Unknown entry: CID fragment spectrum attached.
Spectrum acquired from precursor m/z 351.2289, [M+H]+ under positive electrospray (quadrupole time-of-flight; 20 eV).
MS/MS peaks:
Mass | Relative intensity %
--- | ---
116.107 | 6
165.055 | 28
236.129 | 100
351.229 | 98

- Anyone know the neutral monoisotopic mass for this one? 350.2206
- Composition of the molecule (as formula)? C19H30N2O4
- Any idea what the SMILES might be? COc1ccc(C(=O)NCC(C)(C)N2CC(C)OC(C)C2)cc1OC
